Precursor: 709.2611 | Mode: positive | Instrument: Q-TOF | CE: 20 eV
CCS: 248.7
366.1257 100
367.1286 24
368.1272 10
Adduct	[2M+Na]+
Formula	C18H21N3O2S
Precursor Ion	C36H42N6NaO4S2+
